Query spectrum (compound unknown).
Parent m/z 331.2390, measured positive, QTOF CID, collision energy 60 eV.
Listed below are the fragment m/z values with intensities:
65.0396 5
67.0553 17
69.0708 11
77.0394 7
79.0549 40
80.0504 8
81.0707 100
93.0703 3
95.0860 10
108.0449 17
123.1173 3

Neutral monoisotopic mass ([M+H]+): 331.2390 - 1.0073 = 330.2317 Da
Got 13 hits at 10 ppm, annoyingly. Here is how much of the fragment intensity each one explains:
C13H30N8S +0.9 ppm, 100%
C20H30N2O2 +3.0 ppm, 100%
C15H31ClN6 +5.6 ppm, 97%
C13H27FN8O +7.7 ppm, 100%
C15H28F2N6 -8.0 ppm, 100%
Coverage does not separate C20H30N2O2 from C13H30N8S; the formula is C20H30N2O2 (+3.0 ppm, RDBE 7).
MS2 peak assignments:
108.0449 C6H6NO+, loss of C14H25NO
81.0707 C6H9+, loss of C14H22N2O2
79.0549 C6H7+, loss of C14H24N2O2
69.0708 C5H9+, loss of C15H22N2O2
67.0553 C5H7+, loss of C15H24N2O2
Which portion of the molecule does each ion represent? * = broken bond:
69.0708 *C1CCCC1*
67.0553 *C1CCCC1*
The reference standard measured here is rac-(1R,5S)-7,7-dimethyl-N-({3-[(oxolan-3-yl)methoxy]pyridin-4-yl}methyl)bicyclo[3.2.0]heptan-6-amine, C20H30N2O2, CC1(C)C2CCCC2C1NCc1ccncc1OCC1CCOC1.
